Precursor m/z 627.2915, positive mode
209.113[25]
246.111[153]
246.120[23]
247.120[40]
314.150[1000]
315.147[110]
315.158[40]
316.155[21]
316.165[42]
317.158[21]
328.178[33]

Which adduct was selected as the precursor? [2M+H]+. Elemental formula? C17H19N3O3. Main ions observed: 314.150 C17H20N3O3+; 246.111 C14H16NO3+. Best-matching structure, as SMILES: O=C(O)C1CCCCN1C(=O)c1ccc(Cn2ccnc2)cc1. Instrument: Bruker timsTOF Pro 2. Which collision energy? 40 eV. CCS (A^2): 241.3.
